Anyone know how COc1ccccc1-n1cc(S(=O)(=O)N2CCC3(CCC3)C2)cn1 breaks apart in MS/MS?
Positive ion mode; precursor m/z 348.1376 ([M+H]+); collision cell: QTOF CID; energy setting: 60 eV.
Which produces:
77.039 45
79.055 19
91.055 24
104.050 23
107.050 21
115.055 25
117.058 19
118.066 20
120.045 100
130.057 45
131.060 42
132.069 18
133.053 25
134.061 47
142.053 20
145.077 30
158.049 73
159.056 45
160.064 36
174.080 43
